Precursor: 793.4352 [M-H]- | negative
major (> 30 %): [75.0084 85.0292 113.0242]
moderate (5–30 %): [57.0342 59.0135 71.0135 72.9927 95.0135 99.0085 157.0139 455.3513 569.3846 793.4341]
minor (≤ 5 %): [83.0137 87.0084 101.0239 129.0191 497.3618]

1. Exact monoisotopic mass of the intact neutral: 794.4453
2. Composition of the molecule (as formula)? C42H66O14
3. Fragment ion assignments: 113.0242 C5H5O3-; 85.0292 C4H5O2-; 75.0084 C2H3O3-
4. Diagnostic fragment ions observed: 113.0242 = hexuronic-acid or hexose ring fragment, 59.0135 = acetate or sugar cross-ring ion
5. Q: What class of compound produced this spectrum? Prenol lipids / Terpene glycosides
6. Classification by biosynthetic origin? Terpenoids / Triterpenoids
7. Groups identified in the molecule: carboxylic acid, ester, alcohol, glycoside
8. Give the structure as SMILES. C1(O)C(C(=O)O)OC(OC2CCC3(C)C(CCC4(C)C3CC=C3C5CC(C)(C)CCC5(C(=O)OC5OC(CO)C(O)C(O)C5O)CCC34C)C2(C)C)C(O)C1O
9. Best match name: Wedelin
10. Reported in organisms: Panax japonicus, Chenopodium quinoa and others
11. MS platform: Orbitrap ID-X
12. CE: merged NCE 20/45/60
